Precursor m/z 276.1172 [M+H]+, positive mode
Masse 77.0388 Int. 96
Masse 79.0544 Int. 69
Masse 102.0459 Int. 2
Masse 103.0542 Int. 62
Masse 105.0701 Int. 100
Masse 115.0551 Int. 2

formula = C14H17N3OS
precursor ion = C14H18N3OS+
fragments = 105.0701 C8H9+; 79.0544 C6H7+; 77.0388 C6H5+
diagnostic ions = 77.0388 = phenyl
smiles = CC=CCSc1n[nH]c(=O)n1CCc1ccccc1
instrument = Bruker timsTOF Pro 2
collision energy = 60 eV
ccs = 159.3
